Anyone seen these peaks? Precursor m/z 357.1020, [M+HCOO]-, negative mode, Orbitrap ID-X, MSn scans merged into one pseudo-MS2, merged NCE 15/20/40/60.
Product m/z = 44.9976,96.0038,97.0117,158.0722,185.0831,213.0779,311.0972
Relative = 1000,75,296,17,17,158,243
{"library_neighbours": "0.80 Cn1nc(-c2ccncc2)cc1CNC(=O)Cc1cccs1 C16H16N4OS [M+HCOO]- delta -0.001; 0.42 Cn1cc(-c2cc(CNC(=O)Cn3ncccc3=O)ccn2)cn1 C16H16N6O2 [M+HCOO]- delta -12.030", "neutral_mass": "312.1045", "formula": "C16H16N4OS", "fragments": "311.0972 C16H15N4OS-; 213.0779 C11H9N4O-; 97.0117 C5H5S-; 96.0038 C5H4S-", "neutral_losses": "CH2O2 (formic acid from the adduct) to 311.0972", "groups": "amide; pyridine; thiophene; pyrazole", "smiles": "Cn1cc(-c2cc(CNC(=O)Cc3cccs3)ccn2)cn1"}
